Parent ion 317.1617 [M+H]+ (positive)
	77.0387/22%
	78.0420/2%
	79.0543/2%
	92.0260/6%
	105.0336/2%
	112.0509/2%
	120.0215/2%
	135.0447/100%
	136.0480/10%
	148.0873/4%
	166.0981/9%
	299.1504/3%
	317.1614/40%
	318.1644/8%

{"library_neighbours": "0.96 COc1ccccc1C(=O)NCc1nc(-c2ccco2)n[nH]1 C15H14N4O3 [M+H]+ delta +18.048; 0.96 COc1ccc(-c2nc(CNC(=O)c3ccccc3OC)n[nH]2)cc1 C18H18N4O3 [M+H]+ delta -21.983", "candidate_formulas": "C10H26Cl2N6O (-0.3 ppm), C13H27ClF2N2S (-2.3 ppm), C16H20N4O3 (+2.8 ppm), C8H25ClN8OS (-5.2 ppm), C10H25ClN4O5 (+9.7 ppm); 36 CHNOPSFCl formulas within 10 ppm", "formula": "C16H20N4O3", "fragments": "166.0981 C8H12N3O+; 135.0447 C8H7O2+; 77.0387 C6H5+", "rdbe": "9", "smiles": "C(=O)(NCC1CCC(c2nc(C)n[nH]2)O1)c1ccccc1OC", "instrument": "Bruker timsTOF Pro 2", "collision_energy": "20/40/60 eV combined", "ccs": "175.1"}
